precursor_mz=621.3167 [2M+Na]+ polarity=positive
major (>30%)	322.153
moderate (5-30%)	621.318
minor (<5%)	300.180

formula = C17H21N3O2
fragments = 322.153 C17H21N3NaO2+
instrument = Bruker timsTOF Pro 2
collision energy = 20 eV
ccs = 247.5
